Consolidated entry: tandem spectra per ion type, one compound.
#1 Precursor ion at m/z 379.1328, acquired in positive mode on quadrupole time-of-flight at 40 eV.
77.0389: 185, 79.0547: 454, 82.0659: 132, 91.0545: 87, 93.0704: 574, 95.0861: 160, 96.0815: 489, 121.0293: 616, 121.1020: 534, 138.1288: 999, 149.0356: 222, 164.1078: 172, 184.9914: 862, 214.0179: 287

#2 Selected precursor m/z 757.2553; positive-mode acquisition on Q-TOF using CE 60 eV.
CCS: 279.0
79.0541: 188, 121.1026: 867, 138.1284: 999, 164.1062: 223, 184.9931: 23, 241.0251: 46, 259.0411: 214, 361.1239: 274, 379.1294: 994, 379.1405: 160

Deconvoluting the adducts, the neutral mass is 378.1255 from 379.1328 as [M+H]+, 378.1240 from 757.2553 as [2M+H]+.
Predicted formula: C18H22N2O5S
Assign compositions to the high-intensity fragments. from the [M+H]+ precursor, 184.9914 C7H5O4S+; 138.1288 C9H16N+; 121.1020 C9H13+; 121.0293 C7H5O2+; 93.0704 C7H9+
Identify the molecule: 4-[(2-{8-azaspiro[bicyclo[3.2.1]octane-3,1'-cyclopropan]-8-yl}-2-oxoethyl)sulfamoyl]benzoic acid
Structure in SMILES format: O=C(O)c1ccc(S(=O)(=O)NCC(=O)N2C3CCC2CC2(CC2)C3)cc1
